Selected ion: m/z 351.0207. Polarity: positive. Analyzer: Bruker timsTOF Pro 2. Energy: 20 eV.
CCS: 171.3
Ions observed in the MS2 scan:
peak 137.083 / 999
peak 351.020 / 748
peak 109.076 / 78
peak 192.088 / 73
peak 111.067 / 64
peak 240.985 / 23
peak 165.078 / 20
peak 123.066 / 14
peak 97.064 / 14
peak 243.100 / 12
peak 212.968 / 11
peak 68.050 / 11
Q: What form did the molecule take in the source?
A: [M+H]+
Q: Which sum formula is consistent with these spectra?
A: C12H11BrN6O2
Q: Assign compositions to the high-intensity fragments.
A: 137.083 C6H9N4+, 111.067 C4H7N4+
Q: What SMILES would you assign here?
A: CN1Cc2nncn2CC1c1nc(-c2ccc(Br)o2)no1
